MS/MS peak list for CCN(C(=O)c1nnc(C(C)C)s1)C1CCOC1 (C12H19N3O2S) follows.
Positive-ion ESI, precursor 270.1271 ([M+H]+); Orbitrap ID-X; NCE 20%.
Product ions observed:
| m/z | rel. int. |
|---|---|
| 270.1269 | 100 |
| 142.0861 | 13 |
| 200.0850 | 12 |
| 98.0963 | 8 |
| 129.0479 | 8 |
| 71.0490 | 6 |
| 213.0691 | 3 |
| 74.0599 | 3 |
